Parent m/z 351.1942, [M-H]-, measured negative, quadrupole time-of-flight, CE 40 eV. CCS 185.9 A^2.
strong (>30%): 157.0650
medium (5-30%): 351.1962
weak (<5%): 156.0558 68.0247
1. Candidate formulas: C11H26ClFN10 (+0.1 ppm), C17H33ClO5 (-0.5 ppm), C19H24N6O (+0.9 ppm); 38 CHNOPSFCl formulas within 10 ppm
2. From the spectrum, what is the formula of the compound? C19H24N6O
3. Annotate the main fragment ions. 156.0558 C9H6N3-, 68.0247 C2H2N3-
4. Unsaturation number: 11
5. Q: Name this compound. {[(2R,3S)-2-(1-methyl-1H-pyrazol-5-yl)oxan-3-yl]methyl}[phenyl(4H-1,2,4-triazol-3-yl)methyl]amine
6. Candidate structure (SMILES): Cn1nccc1C1OCCCC1CNC(c1ccccc1)c1nnc[nH]1
